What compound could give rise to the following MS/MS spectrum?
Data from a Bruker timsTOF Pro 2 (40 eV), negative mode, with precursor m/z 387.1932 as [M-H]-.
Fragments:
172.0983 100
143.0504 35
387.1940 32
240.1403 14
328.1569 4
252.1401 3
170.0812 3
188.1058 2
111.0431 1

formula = C21H28N2O5
smiles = COC(C(=O)O)C1CCN(C(=O)CC2c3ccccc3CCN2C(C)=O)CC1
